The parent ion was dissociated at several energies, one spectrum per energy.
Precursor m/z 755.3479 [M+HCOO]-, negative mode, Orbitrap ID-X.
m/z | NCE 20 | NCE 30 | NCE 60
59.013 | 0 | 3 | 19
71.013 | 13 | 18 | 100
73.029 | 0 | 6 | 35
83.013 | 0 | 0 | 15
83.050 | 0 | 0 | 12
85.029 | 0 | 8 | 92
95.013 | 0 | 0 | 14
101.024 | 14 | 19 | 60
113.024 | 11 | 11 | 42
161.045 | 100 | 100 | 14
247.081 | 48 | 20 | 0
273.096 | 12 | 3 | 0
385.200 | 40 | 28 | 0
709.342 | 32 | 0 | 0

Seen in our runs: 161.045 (C6H9O5-) tops the low-energy scan, 71.013 (C3H3O2-) tops the high-energy scan.
Formula: C36H54O14. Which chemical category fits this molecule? Lipids and lipid-like molecules > Steroids and steroid derivatives > Steroid lactones. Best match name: Strophanthin K. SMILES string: COC1CC(OC2CCC3(C=O)C4CCC5(C)C(C6=CC(=O)OC6)CCC5(O)C4CCC3(O)C2)OC(C)C1OC1OC(CO)C(O)C(O)C1O.
